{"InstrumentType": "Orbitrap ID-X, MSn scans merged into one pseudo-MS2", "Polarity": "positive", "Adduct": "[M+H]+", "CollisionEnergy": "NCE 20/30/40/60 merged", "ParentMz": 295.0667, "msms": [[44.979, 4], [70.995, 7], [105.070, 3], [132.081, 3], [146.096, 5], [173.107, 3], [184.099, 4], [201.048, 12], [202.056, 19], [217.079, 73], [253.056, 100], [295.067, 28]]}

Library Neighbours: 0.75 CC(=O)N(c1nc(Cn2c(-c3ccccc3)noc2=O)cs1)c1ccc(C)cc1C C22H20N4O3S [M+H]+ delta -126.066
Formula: C14H15ClN2OS
Name: N-[4-(chloromethyl)-1,3-thiazol-2-yl]-N-(3,4-dimethylphenyl)acetamide
Smiles: CC(=O)N(c1ccc(C)c(C)c1)c1nc(CCl)cs1
